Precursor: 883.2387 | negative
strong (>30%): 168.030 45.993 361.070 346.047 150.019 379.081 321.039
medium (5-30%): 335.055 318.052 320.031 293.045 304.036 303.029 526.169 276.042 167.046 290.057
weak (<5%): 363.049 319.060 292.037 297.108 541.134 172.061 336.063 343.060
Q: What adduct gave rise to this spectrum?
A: [M-H]-
Q: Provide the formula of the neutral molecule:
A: C41H44N2O20
Q: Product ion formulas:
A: 526.169 C27H28NO10-, 379.081 C21H15O7-, 361.070 C21H13O6-, 335.055 C19H11O6-, 319.060 C19H11O5-, 318.052 C19H10O5-, 45.993 NO2-
Q: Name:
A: Daun02
Q: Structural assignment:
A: C1C(OC2CC(NC(=O)OCc3ccc(OC4OC(CO)C(O)C(O)C4O)c([N+](=O)[O-])c3)C(O)C(C)O2)c2c(O)c3c(c(O)c2CC1(O)C(C)=O)C(=O)c1cccc(OC)c1C3=O
Q: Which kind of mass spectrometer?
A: Orbitrap ID-X, MSn scans merged into one pseudo-MS2
Q: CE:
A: NCE 15/20/40/60 merged
